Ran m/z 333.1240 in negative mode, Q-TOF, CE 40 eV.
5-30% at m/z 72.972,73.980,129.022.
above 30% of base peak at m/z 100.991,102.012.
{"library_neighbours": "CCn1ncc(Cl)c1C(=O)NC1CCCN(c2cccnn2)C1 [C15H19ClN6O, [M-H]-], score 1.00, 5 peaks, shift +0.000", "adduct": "[M-H]-", "formula": "C15H19ClN6O", "fragments": "129.022 C5H6ClN2-, 100.991 C3H2ClN2-", "groups": "amide; pyrrolidine; pyrazole; aryl chloride", "smiles": "CCn1ncc(Cl)c1C(=O)NCC1CCCN1c1cccnn1"}
